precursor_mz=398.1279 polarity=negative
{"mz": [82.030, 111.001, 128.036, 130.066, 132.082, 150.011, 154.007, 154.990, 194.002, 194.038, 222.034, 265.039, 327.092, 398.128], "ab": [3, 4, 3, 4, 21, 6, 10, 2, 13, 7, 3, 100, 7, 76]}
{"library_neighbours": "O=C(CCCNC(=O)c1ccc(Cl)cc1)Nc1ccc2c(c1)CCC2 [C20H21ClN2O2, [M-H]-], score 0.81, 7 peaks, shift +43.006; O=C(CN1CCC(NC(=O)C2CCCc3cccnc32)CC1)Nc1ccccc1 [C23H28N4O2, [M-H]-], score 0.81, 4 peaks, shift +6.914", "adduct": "[M-H]-", "neutral_mass": "399.1350", "formula": "C21H22ClN3O3", "smiles": "NC(=O)CCC(NC(=O)c1ccc(Cl)cc1)C(=O)Nc1ccc2c(c1)CCC2", "instrument": "Bruker timsTOF Pro 2", "collision_energy": "stepped 20/40/60 eV", "ccs": "205.9"}
